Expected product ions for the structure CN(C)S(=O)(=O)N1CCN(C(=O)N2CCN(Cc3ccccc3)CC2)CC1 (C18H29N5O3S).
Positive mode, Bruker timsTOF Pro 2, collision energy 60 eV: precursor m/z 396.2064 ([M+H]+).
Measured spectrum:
m/z, I, Ion
72.0455, 6, C3H6NO+
91.0550, 100, C7H7+
108.0122, 9, C2H6NO2S+
CCS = 186.7
